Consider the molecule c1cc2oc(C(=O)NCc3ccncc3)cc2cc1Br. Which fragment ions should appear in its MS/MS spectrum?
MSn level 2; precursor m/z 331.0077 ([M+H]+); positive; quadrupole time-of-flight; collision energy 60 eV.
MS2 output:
Big peaks (above 30% of base peak) | 80.0495 [C5H6N+] 93.0577 [C6H7N+] 107.0608 [C6H7N2+] 166.9496 [C7H4Br+] 222.9395 [C9H4BrO2+]
Mid-size peaks (5-30%) | 79.0420 [C5H5N+] 88.0307 [C7H4+] 92.0502 [C6H6N+] 135.0555 [C7H7N2O+]
Small peaks (below 5%) | 78.0340 [C5H4N+] 180.0807 205.0763 [C14H9N2+]
